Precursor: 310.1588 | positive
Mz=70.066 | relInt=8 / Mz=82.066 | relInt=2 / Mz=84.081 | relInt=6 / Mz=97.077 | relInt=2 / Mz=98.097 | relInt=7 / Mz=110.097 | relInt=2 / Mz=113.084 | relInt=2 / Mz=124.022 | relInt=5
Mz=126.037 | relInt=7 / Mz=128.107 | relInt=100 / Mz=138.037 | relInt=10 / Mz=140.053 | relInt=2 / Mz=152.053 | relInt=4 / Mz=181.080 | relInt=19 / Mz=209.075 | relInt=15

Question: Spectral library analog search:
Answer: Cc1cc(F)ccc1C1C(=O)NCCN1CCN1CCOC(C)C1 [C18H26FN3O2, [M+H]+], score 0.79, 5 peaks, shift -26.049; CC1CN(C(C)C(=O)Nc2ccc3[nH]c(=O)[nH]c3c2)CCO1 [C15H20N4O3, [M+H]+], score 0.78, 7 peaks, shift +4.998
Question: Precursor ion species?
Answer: [M+H]+
Question: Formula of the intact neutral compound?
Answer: C15H23N3O2S
Question: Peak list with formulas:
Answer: 209.075 C10H13N2OS+, 181.080 C9H13N2S+, 138.037 C7H8NS+, 128.107 C7H14NO+, 70.066 C4H8N+
Question: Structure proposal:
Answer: CC1CN(CCN2CCN(c3cccs3)C(=O)C2)CCO1
Question: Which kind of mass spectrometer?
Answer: Bruker timsTOF Pro 2
Question: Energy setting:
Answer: 40 eV
Question: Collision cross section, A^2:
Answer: 166.3
